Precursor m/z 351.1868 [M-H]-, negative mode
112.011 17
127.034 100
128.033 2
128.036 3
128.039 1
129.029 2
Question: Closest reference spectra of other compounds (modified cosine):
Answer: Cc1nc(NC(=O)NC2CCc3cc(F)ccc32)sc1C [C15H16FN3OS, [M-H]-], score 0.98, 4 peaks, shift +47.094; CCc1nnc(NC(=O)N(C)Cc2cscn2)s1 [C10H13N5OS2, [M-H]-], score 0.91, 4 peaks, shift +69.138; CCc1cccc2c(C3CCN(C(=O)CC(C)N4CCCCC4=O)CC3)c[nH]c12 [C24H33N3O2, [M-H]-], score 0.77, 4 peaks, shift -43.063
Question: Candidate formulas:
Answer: C17H28N4O2S (+2.2 ppm), C16H30ClFN2O3 (+3.3 ppm), C18H29N2O3P (+7.1 ppm), C14H24N8O3 (-8.7 ppm), C22H28N2S (-9.2 ppm); 38 CHNOPSFCl formulas within 10 ppm
Question: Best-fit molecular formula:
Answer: C17H28N4O2S
Question: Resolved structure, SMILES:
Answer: CCN(CC)C(=O)C1(NC(=O)Nc2nc(C)c(C)s2)CCCCC1
Question: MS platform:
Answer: Bruker timsTOF Pro 2
Question: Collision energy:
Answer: 40 eV
Question: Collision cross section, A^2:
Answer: 190.5
